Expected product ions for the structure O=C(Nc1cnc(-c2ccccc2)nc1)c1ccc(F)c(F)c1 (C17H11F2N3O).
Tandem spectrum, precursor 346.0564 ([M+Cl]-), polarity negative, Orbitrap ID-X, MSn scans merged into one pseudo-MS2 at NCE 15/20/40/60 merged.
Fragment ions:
strong (>30%): 93.0146 113.0208 196.0514 310.0796
medium (5-30%): 41.9983 73.0083 282.0844 290.0734
weak (<5%): 65.9984 141.0458 180.0264 272.0625 280.0689 292.0691
